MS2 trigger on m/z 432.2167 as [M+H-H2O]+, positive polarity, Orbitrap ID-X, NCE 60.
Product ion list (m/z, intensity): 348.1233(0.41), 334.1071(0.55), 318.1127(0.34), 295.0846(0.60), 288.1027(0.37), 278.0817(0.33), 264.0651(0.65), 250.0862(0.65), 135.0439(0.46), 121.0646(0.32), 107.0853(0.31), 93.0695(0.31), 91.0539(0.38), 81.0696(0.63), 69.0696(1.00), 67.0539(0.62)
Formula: C27H31NO5
Class: Organoheterocyclic compounds > Quinolines and derivatives > Phenylquinolines
Smiles: COc1ccc(C2(O)c3c(ccc4c3OC(C)(CCC=C(C)C)C=C4)NC(=O)C2OC)cc1
